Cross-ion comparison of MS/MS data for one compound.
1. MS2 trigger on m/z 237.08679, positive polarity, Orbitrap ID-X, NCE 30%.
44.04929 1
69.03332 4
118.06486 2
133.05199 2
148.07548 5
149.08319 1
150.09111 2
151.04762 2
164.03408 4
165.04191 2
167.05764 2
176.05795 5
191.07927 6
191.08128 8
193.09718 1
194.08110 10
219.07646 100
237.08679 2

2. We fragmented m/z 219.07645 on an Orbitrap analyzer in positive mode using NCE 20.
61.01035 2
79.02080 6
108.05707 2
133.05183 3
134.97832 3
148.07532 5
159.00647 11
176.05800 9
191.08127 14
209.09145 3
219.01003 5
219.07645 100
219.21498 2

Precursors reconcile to 236.0795 from 237.08679 as [M+H]+, 236.0797 from 219.07645 as [M+H-H2O]+.
FORMULA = C11H12N2O4
FRAGMENTS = from the [M+H-H2O]+ precursor, 191.08127 C10H11N2O2+; 176.05800 C9H8N2O2+; 148.07532 C9H10NO+; 133.05183 C8H7NO+
SMILES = COc1ccc(C(=O)O)cc1N1CCNC1=O
NAME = 4-methoxy-3-(2-oxoimidazolidin-1-yl)benzoic acid
